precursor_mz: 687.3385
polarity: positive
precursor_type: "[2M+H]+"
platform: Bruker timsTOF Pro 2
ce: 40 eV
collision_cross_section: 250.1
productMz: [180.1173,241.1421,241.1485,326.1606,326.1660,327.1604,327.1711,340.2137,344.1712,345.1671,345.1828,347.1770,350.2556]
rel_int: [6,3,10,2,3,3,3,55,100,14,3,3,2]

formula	C17H21N5O3
smiles	COc1cccnc1C(=O)N1CCC(c2cc(O)nc(N(C)C)n2)C1
